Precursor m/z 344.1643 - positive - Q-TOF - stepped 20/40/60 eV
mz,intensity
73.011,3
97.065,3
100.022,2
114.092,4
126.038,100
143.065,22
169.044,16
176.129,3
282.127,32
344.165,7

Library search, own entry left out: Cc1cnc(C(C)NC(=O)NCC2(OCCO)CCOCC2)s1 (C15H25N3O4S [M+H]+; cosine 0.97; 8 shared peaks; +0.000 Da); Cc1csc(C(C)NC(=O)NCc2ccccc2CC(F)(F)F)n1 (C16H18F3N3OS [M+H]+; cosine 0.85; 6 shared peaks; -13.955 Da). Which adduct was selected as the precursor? [M+H]+. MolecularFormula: C15H25N3O4S. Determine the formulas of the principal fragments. 282.127 C13H20N3O2S+, 169.044 C7H9N2OS+, 143.065 C6H11N2S+, 126.038 C6H8NS+, 114.092 C6H12NO+. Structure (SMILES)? Cc1csc(C(C)NC(=O)NCC2(OCCO)CCOCC2)n1.
